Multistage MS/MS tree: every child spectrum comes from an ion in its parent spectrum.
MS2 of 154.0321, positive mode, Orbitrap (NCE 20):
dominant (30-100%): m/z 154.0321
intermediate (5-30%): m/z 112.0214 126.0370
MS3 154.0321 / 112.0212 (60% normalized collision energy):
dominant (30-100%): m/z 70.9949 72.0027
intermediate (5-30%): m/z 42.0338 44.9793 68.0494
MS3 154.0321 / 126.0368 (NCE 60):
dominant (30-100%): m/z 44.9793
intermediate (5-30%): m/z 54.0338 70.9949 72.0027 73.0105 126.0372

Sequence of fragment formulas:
C7H8NOS+, minus C2H2O gives C5H6NS+
C7H8NOS+, minus CO gives C6H8NS+
The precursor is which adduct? [M+H-H2O]+
Which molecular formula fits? C7H9NO2S
Please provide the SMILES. Cc1csc(CCC(=O)O)n1
